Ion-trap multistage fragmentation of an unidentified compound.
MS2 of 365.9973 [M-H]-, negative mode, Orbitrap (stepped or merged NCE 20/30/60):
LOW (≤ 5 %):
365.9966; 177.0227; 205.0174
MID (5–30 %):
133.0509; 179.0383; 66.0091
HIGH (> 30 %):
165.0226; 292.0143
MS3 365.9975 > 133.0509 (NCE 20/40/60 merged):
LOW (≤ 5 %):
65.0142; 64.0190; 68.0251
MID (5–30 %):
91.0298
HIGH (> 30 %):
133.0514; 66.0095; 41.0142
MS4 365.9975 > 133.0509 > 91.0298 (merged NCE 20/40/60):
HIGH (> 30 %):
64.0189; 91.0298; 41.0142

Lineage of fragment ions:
C14H10Cl2N5OS- -(C8H5Cl2NOS)-> C6H5N4- -(CH2N2)-> C5H3N2-
Formula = C14H11Cl2N5OS
Smiles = Cc1cc(SCC(=O)Nc2c(Cl)cccc2Cl)n2cnnc2n1
